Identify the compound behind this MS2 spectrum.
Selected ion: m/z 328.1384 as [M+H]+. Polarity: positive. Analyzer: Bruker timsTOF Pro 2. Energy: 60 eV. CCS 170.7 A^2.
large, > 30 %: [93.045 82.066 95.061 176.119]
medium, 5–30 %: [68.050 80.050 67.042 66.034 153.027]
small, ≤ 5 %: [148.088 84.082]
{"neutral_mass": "327.1307", "fragments": "176.119 C10H14N3+, 93.045 C5H5N2+, 82.066 C5H8N+, 68.050 C4H6N+, 67.042 C4H5N+", "diagnostic_ions": "84.082 = tetrahydropyridinium (piperidine type)", "formula": "C14H16F3N5O", "groups": "tertiary amine; piperidine; pyrimidine; trifluoromethyl", "smiles": "FC(F)(F)Cc1nnc(C2CCCCN2Cc2cncnc2)o1"}
